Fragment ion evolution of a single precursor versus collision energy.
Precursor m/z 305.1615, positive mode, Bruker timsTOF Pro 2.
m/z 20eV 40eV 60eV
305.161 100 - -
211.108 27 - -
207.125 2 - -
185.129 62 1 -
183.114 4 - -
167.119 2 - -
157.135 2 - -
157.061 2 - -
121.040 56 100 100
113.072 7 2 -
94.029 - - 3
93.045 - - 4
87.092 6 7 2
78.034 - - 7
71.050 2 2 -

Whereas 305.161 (C15H21N4O3+) is the most intense fragment under gentle conditions, 121.040 (C6H5N2O+) prevails under harsh ones.
{"adduct": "[M+H]+", "formula": "C15H20N4O3", "smiles": "O=C(Nc1cccnc1)N1CCN(C(=O)C2CCCO2)CC1"}
